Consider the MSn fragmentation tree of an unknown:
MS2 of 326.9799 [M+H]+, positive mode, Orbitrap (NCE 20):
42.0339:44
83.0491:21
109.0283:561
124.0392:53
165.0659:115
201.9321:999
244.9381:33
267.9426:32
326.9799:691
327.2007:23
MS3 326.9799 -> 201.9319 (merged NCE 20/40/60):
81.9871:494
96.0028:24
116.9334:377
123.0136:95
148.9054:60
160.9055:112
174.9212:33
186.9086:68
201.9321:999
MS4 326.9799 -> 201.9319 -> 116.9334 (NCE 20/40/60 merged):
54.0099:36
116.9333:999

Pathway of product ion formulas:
C12H12BrN2O2S+ -(C6H7NO2)-> C6H5BrNS+
What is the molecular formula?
C12H11BrN2O2S
Output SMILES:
CC(=NNC(=O)c1ccoc1C)c1ccc(Br)s1
